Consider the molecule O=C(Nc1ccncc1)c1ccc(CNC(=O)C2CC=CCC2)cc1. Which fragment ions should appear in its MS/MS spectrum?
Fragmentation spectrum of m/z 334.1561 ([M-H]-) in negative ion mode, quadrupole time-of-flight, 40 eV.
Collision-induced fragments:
334.158 86 C20H20N3O2-
306.126 3 C18H16N3O2-
280.110 100 C16H14N3O2-
252.078 9 C14H10N3O2-
224.083 7 C13H10N3O-
214.124 18 C14H16NO-
212.109 7 C14H14NO-
210.080 47 C13H10N2O-
209.072 2 C13H9N2O-
197.072 10 C12H9N2O-
160.077 7 C10H10NO-
158.062 2 C10H8NO-
124.077 20 C7H10NO-
119.025 19 C6H3N2O-
93.047 4 C5H5N2-
Collision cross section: 196.9
